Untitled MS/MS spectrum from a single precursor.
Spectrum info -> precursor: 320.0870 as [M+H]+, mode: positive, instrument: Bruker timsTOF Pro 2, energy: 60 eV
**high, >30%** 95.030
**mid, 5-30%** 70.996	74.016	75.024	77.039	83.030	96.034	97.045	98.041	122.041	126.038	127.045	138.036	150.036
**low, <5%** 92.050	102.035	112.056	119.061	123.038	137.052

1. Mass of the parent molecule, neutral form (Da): 319.0791
2. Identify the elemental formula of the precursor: C15H15FN3O2S+
3. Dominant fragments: 97.045 C6H6F+; 95.030 C6H4F+; 83.030 C5H4F+
4. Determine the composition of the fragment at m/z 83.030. C5H4F+
5. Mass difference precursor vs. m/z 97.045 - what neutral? C9H9N3O2S
6. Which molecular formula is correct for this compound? C15H14FN3O2S
7. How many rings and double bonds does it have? 10
8. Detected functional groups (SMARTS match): benzene ring, thiazole, aryl fluoride
9. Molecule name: 5-[(2-ethyl-1,3-thiazol-4-yl)methyl]-3-[(3-fluorophenoxy)methyl]-1,2,4-oxadiazole
10. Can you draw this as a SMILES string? CCc1nc(Cc2nc(COc3cccc(F)c3)no2)cs1
